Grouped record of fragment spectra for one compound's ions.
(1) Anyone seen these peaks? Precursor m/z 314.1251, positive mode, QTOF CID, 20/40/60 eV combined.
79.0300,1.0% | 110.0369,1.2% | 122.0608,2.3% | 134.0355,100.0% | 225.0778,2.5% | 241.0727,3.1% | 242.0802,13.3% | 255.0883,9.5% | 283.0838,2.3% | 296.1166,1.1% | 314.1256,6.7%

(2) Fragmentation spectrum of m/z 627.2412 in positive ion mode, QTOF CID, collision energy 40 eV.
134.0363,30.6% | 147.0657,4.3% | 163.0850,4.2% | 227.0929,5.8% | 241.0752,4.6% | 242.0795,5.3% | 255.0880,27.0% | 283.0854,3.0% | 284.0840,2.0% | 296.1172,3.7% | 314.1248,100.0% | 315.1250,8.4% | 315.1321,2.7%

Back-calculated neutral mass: 313.1178 from 314.1251 as [M+H]+; 313.1170 from 627.2412 as [2M+H]+.
{"formula": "C15H15N5O3", "fragments": "from the [2M+H]+ precursor, 314.1248 C15H16N5O3+; 255.0880 C13H11N4O2+; 227.0929 C12H11N4O+; 163.0850 C9H11N2O+; 134.0363 C6H4N3O+", "smiles": "CNC(=O)COc1ccc(NC(=O)c2ccn(CC#N)n2)cc1"}
